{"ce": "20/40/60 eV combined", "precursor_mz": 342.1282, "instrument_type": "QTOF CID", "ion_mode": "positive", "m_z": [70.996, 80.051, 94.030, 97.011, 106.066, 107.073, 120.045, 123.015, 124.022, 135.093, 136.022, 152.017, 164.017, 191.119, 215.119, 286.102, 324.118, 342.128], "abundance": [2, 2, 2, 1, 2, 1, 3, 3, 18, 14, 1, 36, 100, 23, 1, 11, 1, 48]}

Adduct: [M+H]+
Formula: C18H19N3O2S
Fragments: 191.119 C11H15N2O+; 164.017 C8H6NOS+; 152.017 C7H6NOS+
Smiles: CCC(=O)Nc1ccc(C)c(NCc2cnc(-c3ccco3)s2)c1
Name: N-[3-({[2-(furan-2-yl)-1,3-thiazol-5-yl]methyl}amino)-4-methylphenyl]propanamide
